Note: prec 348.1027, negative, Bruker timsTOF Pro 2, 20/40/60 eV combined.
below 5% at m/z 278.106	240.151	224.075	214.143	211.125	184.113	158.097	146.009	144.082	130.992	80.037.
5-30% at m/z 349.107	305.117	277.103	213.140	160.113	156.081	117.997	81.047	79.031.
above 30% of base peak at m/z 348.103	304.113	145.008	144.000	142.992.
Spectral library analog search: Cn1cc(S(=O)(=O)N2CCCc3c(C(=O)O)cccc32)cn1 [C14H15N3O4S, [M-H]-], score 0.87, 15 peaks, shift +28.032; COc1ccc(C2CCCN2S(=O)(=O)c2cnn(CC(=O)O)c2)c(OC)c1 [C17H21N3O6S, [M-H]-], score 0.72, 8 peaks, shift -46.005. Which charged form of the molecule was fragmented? [M-H]-. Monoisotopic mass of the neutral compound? 349.1096. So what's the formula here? C16H19N3O4S. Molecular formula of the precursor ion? C16H18N3O4S-. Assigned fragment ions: 304.113 C15H18N3O2S-, 160.113 C11H14N-, 145.008 C4H5N2O2S-, 144.000 C4H4N2O2S-, 142.992 C4H3N2O2S-, 117.997 C3H4NO2S-, 81.047 C4H5N2-, 79.031 C4H3N2-. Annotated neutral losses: CO2 (carbon dioxide) to 304.113. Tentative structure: c1(C)cc(C)cc2c1CCCN2S(=O)(=O)c1cnn(CC(=O)O)c1.
